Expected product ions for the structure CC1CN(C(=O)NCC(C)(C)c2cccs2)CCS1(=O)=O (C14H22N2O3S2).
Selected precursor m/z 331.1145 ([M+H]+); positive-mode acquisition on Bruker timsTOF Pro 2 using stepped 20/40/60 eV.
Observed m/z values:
70.0657:11[C4H8N+] 84.0813:4[C5H10N+] 85.0890:6[C5H11N+] 97.0110:20 110.9902:2 111.0263:3[C6H7S+] 139.0581:25[C8H11S+] 150.0589:100[C5H12NO2S+] 152.0552:5 176.0376:6[C6H10NO3S+] 182.0639:31[C9H12NOS+]
